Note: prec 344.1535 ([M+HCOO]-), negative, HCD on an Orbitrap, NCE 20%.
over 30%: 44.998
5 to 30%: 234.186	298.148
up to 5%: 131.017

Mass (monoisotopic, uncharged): 299.1555. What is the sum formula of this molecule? C15H25NO3S. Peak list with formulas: 298.148 C15H24NO3S-, 234.186 C15H24NO-. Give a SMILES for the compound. CCC(NC(=O)CC1C=CS(=O)(=O)C1)C1CCCCC1.
